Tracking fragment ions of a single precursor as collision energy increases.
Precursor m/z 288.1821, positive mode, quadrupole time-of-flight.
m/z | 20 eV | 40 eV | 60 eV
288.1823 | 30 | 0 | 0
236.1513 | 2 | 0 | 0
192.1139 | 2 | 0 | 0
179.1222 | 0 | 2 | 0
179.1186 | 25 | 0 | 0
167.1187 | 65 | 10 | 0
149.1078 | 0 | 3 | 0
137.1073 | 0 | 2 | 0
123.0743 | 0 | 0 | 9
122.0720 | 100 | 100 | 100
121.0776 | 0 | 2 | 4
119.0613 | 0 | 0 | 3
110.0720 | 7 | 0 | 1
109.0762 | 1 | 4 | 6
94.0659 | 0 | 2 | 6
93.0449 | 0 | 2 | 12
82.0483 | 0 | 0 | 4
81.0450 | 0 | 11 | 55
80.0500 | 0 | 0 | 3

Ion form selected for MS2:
[M+H]+
Peak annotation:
179.1186 C10H15N2O+; 167.1187 C9H15N2O+; 122.0720 C6H8N3+; 93.0449 C5H5N2+; 81.0450 C4H5N2+
What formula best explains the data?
C15H21N5O
Proposed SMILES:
CCn1cc(C2OCCC2CNc2ccnc(C)n2)cn1
